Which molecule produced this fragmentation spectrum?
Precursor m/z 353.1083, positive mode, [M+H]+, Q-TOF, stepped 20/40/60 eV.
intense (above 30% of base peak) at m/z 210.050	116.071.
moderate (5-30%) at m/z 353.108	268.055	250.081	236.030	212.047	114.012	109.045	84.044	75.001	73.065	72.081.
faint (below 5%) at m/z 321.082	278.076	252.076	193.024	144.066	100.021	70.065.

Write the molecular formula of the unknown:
C15H17FN4O3S
Propose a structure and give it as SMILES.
COC(=O)NC(C)(C)C(=O)Nc1nnc(Cc2ccc(F)cc2)s1
